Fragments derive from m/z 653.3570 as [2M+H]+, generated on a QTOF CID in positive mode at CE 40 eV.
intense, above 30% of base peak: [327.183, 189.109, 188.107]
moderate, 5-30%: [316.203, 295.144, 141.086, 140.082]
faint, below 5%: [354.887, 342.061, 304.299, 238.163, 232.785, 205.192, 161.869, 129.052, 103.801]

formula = C18H22N4O2
fragments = 327.183 C18H23N4O2+; 188.107 C12H14NO+; 140.082 C6H10N3O+
smiles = Cc1cccc(C2CCCN2C(=O)NCc2nc(C3CC3)no2)c1
name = N-[(3-cyclopropyl-1,2,4-oxadiazol-5-yl)methyl]-2-(3-methylphenyl)pyrrolidine-1-carboxamide
